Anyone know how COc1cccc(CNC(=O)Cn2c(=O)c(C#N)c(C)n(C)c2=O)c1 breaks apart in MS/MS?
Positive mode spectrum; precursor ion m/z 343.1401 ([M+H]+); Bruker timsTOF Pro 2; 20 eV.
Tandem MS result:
Mz = 91.055, y = 3, ann = C7H7+ | Mz = 121.065, y = 100, ann = C8H9O+ | Mz = 166.061, y = 3, ann = C7H8N3O2+ | Mz = 178.062, y = 37, ann = C8H8N3O2+ | Mz = 206.057, y = 44, ann = C9H8N3O3+
